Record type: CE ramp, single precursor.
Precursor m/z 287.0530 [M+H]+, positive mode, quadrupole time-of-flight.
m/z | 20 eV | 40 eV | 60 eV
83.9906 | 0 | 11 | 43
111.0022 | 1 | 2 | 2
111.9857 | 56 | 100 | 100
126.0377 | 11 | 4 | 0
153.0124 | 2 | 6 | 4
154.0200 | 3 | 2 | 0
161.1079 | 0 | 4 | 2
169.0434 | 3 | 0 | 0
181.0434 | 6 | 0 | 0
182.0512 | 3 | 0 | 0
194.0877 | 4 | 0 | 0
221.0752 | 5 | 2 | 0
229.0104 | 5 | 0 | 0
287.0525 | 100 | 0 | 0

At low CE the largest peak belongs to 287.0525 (C11H15N2O3S2+); by high CE, 111.9857 (C4H2NOS+) is largest.
Formula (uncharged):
C11H14N2O3S2
Structure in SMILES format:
C1CS(=O)(=O)CC1N(CC=C)C(=O)c1cscn1
